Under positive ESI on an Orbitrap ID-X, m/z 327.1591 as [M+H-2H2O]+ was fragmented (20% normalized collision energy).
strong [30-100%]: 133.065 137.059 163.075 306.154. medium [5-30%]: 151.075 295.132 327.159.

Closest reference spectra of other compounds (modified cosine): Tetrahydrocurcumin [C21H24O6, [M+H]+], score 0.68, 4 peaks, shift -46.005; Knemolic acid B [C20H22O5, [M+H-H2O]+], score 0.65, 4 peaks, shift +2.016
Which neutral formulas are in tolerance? C20H26O6 (0.0 ppm), C14H27FN6S2 (+1.9 ppm), C15H27ClN4O4 (+2.4 ppm), C17H27FO7 (-3.1 ppm); 34 CHNOPSFCl formulas within 5 ppm
Which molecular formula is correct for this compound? C20H26O6
Which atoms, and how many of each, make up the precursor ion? C20H23O4+
What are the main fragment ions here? 295.132 C19H19O3+, 163.075 C10H11O2+, 151.075 C9H11O2+, 137.059 C8H9O2+, 133.065 C9H9O+
npclassifier: Shikimates and Phenylpropanoids; Lignans; Dibenzylbutane lignans
Structure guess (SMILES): COc1cc(CC(CO)C(CO)Cc2ccc(O)c(OC)c2)ccc1O
What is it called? Secoisolariciresinol
